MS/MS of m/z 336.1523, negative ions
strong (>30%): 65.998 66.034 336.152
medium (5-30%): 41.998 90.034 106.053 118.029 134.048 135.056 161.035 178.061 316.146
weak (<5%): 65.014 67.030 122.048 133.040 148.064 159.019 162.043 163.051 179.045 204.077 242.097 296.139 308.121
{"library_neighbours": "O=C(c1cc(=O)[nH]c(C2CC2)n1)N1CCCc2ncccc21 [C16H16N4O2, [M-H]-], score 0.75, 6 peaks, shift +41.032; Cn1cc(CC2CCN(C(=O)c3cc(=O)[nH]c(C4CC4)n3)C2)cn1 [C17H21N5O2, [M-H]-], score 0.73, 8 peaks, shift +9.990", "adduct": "[M-H]-", "neutral_mass": "337.1602", "formula": "C17H21F2N3O2", "diagnostic_ions": "41.998 = cyanate", "smiles": "O=C(c1cnc(C2CC2)[nH]c1=O)N1C2CCC1CC(CC(F)F)C2", "instrument": "Orbitrap ID-X", "collision_energy": "NCE 60%"}
